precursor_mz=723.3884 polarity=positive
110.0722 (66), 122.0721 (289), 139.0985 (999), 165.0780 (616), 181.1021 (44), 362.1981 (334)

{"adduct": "[2M+H]+", "formula": "C21H23N5O", "rdbe": "13", "smiles": "Cc1cccc(-c2cccc(CNC(=O)NCc3nnc4n3CCC4)c2)c1", "instrument": "Bruker timsTOF Pro 2", "collision_energy": "60 eV", "ccs": "254.0"}
